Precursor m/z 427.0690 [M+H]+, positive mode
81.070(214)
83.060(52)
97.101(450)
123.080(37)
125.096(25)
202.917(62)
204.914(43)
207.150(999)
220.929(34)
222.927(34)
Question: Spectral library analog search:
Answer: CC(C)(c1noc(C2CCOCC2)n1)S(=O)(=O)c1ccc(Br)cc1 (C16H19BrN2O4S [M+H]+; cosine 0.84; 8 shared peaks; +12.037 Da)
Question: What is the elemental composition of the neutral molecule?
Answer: C18H23BrN2O3S
Question: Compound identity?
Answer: 3-[2-(4-bromobenzenesulfonyl)propan-2-yl]-5-[(3-methylcyclopentyl)methyl]-1,2,4-oxadiazole
Question: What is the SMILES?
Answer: CC1CCC(Cc2nc(C(C)(C)S(=O)(=O)c3ccc(Br)cc3)no2)C1
Question: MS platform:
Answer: Bruker timsTOF Pro 2
Question: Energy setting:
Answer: 40 eV
Question: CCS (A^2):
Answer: 193.3
